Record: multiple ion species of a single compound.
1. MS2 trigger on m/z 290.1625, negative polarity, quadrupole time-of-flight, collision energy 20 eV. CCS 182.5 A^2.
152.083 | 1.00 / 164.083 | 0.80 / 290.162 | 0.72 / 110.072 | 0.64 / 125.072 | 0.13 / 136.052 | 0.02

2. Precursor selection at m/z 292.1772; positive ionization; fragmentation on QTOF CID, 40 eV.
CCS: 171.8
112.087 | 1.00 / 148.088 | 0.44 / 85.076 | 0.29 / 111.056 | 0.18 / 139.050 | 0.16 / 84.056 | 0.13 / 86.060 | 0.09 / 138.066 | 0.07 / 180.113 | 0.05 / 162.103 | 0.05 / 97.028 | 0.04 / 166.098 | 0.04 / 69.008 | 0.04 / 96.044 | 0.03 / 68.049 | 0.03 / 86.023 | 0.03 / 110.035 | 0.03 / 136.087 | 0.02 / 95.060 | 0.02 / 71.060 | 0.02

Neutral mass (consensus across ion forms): 291.1698 from 290.1625 as [M-H]-, 291.1699 from 292.1772 as [M+H]+
1. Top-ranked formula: C14H21N5O2
2. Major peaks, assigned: from the [M-H]- precursor, 164.083 C8H10N3O-; 152.083 C7H10N3O-; 125.072 C6H9N2O-; 110.072 C5H8N3-
3. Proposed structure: CCCc1noc(CCCC(=O)Nc2cc(CC)n[nH]2)n1
4. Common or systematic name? N-(3-ethyl-1H-pyrazol-5-yl)-4-(3-propyl-1,2,4-oxadiazol-5-yl)butanamide
